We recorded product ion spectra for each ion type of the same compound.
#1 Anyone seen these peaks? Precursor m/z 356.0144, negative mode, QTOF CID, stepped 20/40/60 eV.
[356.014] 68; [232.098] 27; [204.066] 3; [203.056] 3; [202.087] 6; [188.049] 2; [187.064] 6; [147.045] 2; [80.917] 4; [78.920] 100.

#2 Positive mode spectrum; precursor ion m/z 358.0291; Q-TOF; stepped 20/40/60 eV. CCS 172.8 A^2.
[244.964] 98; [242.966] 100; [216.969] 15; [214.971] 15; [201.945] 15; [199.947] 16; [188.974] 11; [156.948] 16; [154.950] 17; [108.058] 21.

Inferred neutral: 357.0217 from 356.0144 as [M-H]-; 357.0218 from 358.0291 as [M+H]+
Question: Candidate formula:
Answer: C14H16BrNO5
Question: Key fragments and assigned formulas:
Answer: from the [M+H]+ precursor, 242.966 C9H8BrO3+; 214.971 C8H8BrO2+; 199.947 C7H5BrO2+; 154.950 C6H4Br+; 108.058 C7H8O+
Question: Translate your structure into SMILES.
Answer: COc1cc(C(=O)N2CCCC2C(=O)O)cc(OC)c1Br
